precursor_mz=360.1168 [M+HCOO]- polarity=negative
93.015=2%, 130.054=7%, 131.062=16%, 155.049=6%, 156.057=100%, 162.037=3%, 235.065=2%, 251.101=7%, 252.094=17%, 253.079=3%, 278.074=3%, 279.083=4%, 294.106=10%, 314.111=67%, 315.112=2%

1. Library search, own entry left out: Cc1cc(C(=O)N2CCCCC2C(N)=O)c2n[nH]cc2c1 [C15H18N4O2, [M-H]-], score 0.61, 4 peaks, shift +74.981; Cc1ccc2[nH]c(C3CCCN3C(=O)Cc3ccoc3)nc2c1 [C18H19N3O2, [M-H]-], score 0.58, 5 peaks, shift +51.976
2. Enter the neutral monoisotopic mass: 315.1183
3. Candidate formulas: C17H15F2N3O (+0.9 ppm), C19H19ClFN (-1.3 ppm), C15H20F2NO2P (-4.4 ppm), C12H18FN5O2S (+6.6 ppm); 44 CHNOPSFCl formulas within 10 ppm
4. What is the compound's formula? C17H15F2N3O
5. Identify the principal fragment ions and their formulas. 314.111 C17H14F2N3O-, 252.094 C15H11FN3-, 156.057 C9H6N3-, 130.054 C8H6N2-
6. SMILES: Cc1c(C(=O)NC(C)c2ccc(F)cc2F)ccc2cncn12
7. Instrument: Bruker timsTOF Pro 2
8. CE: 20/40/60 eV combined
9. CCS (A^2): 182.5
